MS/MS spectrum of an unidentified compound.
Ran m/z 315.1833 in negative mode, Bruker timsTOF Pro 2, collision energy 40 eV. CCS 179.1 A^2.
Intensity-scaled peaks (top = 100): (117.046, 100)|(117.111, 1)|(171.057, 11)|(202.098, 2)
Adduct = [M-H]-
Neutral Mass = 316.1899
Precursor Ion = C17H23N4O2-
Fragments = 171.057 C10H7N2O-, 117.046 C7H5N2-
Formula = C17H24N4O2
Rdbe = 8
Groups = amide; tertiary amine; nitrile; benzene ring
Smiles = CC(C(=O)Nc1ccccc1C#N)N(C)CC(=O)NC(C)(C)C
